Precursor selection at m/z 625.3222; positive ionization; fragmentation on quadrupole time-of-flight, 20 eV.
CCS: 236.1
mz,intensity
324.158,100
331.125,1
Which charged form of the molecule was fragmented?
[2M+Na]+
Which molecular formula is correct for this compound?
C18H23NO3
What's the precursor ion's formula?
C36H46N2NaO6+
Annotate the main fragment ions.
324.158 C18H23NNaO3+
